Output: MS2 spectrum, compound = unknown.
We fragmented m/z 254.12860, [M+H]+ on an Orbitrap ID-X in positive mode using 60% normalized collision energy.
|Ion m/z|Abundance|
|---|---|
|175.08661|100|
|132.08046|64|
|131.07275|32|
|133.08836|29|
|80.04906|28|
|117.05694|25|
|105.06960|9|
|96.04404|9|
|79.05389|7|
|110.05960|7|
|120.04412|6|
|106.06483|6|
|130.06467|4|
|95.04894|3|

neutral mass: 253.1215
formula: C15H15N3O
smiles: O=C(NCc1ccc(C2CC2)nc1)c1ccccn1
